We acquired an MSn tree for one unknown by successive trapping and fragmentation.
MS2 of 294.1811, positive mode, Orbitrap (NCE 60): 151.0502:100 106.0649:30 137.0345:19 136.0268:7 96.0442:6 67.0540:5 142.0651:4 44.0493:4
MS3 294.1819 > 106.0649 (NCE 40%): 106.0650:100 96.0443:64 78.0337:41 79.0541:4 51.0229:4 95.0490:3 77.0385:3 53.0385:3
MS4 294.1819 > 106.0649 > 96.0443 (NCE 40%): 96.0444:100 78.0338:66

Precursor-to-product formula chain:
C15H24N3O3+ -(C8H16N2O3)-> C7H8N+
1. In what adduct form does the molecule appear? [M+H]+
2. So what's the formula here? C15H23N3O3
3. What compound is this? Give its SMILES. COc1cc(NC(=O)N2CCC(O)CC(C)(C)C2)ccn1
